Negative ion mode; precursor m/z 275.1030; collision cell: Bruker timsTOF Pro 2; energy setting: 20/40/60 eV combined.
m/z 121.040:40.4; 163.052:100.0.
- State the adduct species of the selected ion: [M-H]-
- Which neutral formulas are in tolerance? C14H16N2O4 (-2.6 ppm), C12H15F3N2O2 (+6.2 ppm), C7H13F5N6 (-6.9 ppm), C17H15F3 (-8.4 ppm); 25 CHNOPSFCl formulas within 10 ppm
- Composition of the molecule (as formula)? C14H16N2O4
- Proposed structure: C=CC(C)(O)CC(=O)Nc1ccc2c(c1)OCC(=O)N2
